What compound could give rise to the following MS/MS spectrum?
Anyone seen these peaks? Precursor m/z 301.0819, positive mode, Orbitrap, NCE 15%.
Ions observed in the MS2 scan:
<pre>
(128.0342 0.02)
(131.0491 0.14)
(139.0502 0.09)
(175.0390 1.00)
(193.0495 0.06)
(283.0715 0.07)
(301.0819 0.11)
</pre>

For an [M+H]+ ion, the uncharged species has mass 301.0819 - 1.0073 = 300.0746 Da.
Entry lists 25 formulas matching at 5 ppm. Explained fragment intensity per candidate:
C15H12N2O5 0.0 ppm, 100%
C13H14F2N2O2S +0.7 ppm, 100%
C9H13N6O4P +3.4 ppm, 95%
C12H13FN2O6 -3.8 ppm, 95%
Coverage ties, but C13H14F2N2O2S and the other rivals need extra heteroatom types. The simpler C15H12N2O5 is right (0.0 ppm; RDBE 11).
Going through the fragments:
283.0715 C15H11N2O4+, loss of water (H2O)
175.0390 C10H7O3+, loss of C5H6N2O2
139.0502 C6H7N2O2+, loss of C9H6O3
131.0491 C9H7O+, loss of C6H6N2O4
These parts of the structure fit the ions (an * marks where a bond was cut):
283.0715 *C(=O)c1oc2ccccc2c1CNC(=O)c1ncoc1C
175.0390 *Cc1c(C(=O)O)oc2ccccc12
139.0502 *CNC(=O)c1ncoc1C
131.0491 *Cc1c(*)oc2ccccc12
The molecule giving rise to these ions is Cc1ocnc1C(=O)NCc1c(C(=O)O)oc2ccccc12 (C15H12N2O5).
